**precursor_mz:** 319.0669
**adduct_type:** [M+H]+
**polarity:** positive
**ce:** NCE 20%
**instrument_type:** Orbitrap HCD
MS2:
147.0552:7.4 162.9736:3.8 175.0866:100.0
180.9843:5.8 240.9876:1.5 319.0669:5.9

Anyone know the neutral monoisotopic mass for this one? 318.0594
What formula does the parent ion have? C16H16ClN2OS+
Write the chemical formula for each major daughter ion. 175.0866 C10H11N2O+, 147.0552 C8H7N2O+
m/z 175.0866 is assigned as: C10H11N2O+
What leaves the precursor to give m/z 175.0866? C6H5ClS
Best-fit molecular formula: C16H15ClN2OS
From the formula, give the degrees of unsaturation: 10
Substructures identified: thioether; benzene ring; imidazole; aryl chloride
What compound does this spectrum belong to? 1-{3-[(4-chlorophenyl)sulfanyl]propyl}-1,3-dihydro-2H-benzimidazol-2-one
Connectivity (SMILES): O=c1[nH]c2ccccc2n1CCCSc1ccc(Cl)cc1
